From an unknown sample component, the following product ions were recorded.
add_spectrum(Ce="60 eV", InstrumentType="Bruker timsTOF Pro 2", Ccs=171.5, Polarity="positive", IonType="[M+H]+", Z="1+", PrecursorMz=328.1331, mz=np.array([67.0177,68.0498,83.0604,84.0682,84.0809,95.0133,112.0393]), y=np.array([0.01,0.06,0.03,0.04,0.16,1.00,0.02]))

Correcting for [M+H]+, the parent compound comes out at 328.1331 - 1.0073 = 327.1258 Da.
Accurate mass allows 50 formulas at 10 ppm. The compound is C14H21N3O4S (+1.7 ppm, 6 rings plus double bonds).
Assigned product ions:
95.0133 C5H3O2+, loss of C9H19N3O2S
84.0809 C5H10N+, loss of C9H12N2O4S; tetrahydropyridinium (piperidine type)
84.0682 C4H8N2+, loss of C10H14NO4S
83.0604 C4H7N2+, loss of C10H15NO4S
68.0498 C4H6N+, loss of C10H16N2O4S
Putative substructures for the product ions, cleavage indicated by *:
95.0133 *C(=O)c1ccco1
84.0809 *N1CCCCC1
84.0682 *N1CCN(*)CC1
83.0604 *N1CCN(*)CC1
Taken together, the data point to O=C(c1ccco1)N1CCN(S(=O)(=O)N2CCCCC2)CC1 (C14H21N3O4S).
